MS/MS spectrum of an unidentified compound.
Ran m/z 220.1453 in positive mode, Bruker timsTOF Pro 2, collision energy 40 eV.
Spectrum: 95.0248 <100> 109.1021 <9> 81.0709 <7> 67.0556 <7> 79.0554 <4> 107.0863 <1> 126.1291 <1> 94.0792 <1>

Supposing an [M+H-CH3OH]+ ion, M works out to 220.1453 + 31.0189 = 251.1642 Da.
My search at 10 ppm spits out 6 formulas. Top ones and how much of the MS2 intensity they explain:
C10H22FN3O3 -1.1 ppm, 100%
C11H26NO3P -3.2 ppm, 96%
C13H21N3O2 +3.4 ppm, 100%
C12H26ClNO2 -3.9 ppm, 78%
Candidate C13H21N3O2 preferred (+3.4 ppm, RDBE 5); candidates such as C10H22FN3O3 achieve the same coverage only with more heteroatom kinds.
Explaining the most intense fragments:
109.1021 C8H13+, loss of C4H5N3O
95.0248 C4H3N2O+, loss of C8H15N
81.0709 C6H9+, loss of C6H9N3O
79.0554 C6H7+, loss of C6H11N3O
67.0556 C5H7+, loss of C7H11N3O
Fragments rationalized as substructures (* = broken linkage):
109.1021 *CC1(*)CCC(C)CC1
95.0248 *C(=O)c1cc[nH]n1
81.0709 *CCC(C)CC*
Identity: N-[(1-methoxy-4-methylcyclohexyl)methyl]-1H-pyrazole-3-carboxamide, C13H21N3O2, structure COC1(CNC(=O)c2cc[nH]n2)CCC(C)CC1.
Note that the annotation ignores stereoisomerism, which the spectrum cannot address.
